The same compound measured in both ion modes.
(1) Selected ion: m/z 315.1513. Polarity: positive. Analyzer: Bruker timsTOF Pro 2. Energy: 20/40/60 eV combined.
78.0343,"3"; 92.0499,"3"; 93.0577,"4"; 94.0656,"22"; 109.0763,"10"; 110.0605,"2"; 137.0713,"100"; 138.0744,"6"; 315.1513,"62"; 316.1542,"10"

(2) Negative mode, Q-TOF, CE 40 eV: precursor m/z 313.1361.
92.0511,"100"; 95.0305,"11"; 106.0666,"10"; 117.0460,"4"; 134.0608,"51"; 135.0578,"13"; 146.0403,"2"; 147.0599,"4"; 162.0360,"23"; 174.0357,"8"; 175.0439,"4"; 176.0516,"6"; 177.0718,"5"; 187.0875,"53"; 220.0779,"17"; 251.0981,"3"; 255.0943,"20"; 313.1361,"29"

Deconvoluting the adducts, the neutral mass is 314.1440 from 315.1513 as [M+H]+, 314.1434 from 313.1361 as [M-H]-.
Assigned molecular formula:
C18H19FN2O2
Write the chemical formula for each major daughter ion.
from the [M-H]- precursor, 255.0943 C15H12FN2O-; 220.0779 C12H11FNO2-; 187.0875 C11H11N2O-; 162.0360 C9H5FNO-; 92.0511 C6H6N-
In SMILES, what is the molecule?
Cc1cc(C(=O)NC2(c3cccc(F)c3)CCOCC2)ccn1
